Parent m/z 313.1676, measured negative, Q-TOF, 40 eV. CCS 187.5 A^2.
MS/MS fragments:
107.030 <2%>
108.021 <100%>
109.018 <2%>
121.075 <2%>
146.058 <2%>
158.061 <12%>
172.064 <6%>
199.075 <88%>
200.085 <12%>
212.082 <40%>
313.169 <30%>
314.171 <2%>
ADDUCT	[M-H]-
NEUTRAL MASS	314.1743
PRECURSOR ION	C17H21N4O2-
FRAGMENTS	212.082 C12H10N3O-; 200.085 C11H10N3O-; 108.021 C4H2N3O-
FORMULA	C17H22N4O2
RDBE	9
GROUPS	amide; tertiary amine; benzene ring; morpholine; pyrazole
SMILES	Cc1cccc(C(=O)Nc2cnn(CCN3CCOCC3)c2)c1
